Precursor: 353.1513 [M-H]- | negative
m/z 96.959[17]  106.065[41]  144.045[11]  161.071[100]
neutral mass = 354.1580
candidate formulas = C15H25F3N2O2S (-0.9 ppm), C14H28Cl2N4O2 (-1.0 ppm), C20H22N2O4 (+1.7 ppm), C18H27FN2S2 (-3.9 ppm); 30 CHNOPSFCl formulas within 5 ppm
formula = C20H22N2O4
smiles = COc1cccc(CCC(=O)NC2Cc3ccccc3NC2=O)c1OC
instrument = Orbitrap ID-X
collision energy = NCE 60
